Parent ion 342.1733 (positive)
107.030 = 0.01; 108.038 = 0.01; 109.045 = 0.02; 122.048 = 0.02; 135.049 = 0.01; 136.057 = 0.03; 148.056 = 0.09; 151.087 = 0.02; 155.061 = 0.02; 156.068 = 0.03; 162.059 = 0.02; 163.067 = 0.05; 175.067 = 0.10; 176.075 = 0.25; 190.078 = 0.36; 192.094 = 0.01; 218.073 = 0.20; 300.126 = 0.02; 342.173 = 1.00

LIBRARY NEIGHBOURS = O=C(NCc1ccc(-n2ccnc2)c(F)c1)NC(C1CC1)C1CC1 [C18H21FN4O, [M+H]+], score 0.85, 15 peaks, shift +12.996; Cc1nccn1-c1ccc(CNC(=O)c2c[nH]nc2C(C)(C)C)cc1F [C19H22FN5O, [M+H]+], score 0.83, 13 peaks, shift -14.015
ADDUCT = [M+H]+
NEUTRAL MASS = 341.1652
FORMULA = C18H20FN5O
FRAGMENTS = 218.073 C11H9FN3O+; 190.078 C10H9FN3+; 176.075 C10H9FN2+; 175.067 C10H8FN2+; 163.067 C9H8FN2+
SMILES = Cc1n[nH]c(C(C)C)c1C(=O)NCc1ccc(-n2ccnc2)c(F)c1
INSTRUMENT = Bruker timsTOF Pro 2
COLLISION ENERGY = stepped 20/40/60 eV
CCS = 195.5
